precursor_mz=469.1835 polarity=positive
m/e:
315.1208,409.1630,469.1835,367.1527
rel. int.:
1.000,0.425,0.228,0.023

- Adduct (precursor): [M+Na]+
- Neutral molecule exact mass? 446.1941
- Formulas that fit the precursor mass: C24H30O8 (+0.5 ppm), C17H30N6O6S (-1.1 ppm), C16H25F3N10S (+1.4 ppm), C15H29F3N6O4S (+4.4 ppm), C20H35ClF3O3P (-4.9 ppm); 92 CHNOPSFCl formulas within 5 ppm
- Which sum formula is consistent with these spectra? C24H30O8
- Interpreted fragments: 409.1630 C22H26NaO6+; 315.1208 C16H20NaO5+
- Compound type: Organic acids and derivatives > Carboxylic acids and derivatives > Dicarboxylic acids and derivatives
- Pathway/superclass/class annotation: Terpenoids / Diterpenoids / Colensane and Clerodane diterpenoids
- Annotation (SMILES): CC(=O)OCC12C(=O)CC(C)C3(CC(c4ccoc4)OC3OC(C)=O)C1CCCC21CO1
- Chemical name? Gnaphalidin
- Organisms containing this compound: Teucrium gnaphalodes
- MS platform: Orbitrap ID-X
- CE: NCE 20%
